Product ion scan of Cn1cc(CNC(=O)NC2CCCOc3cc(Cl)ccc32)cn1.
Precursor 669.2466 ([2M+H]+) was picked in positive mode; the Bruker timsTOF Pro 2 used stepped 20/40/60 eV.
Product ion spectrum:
> 30 %:
83.0605, 335.1272
5–30 %:
95.0617, 155.0931
≤ 5 %:
146.0750
Ion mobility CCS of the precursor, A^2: 238.8
